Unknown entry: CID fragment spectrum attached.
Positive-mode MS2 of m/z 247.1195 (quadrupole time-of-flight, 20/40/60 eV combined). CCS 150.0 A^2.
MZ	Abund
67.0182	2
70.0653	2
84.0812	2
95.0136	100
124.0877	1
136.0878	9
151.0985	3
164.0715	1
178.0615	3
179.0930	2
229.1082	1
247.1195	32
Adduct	[M+H]+
Formula	C12H14N4O2
Smiles	O=C(c1ccoc1)N1CCCCC1c1nc[nH]n1
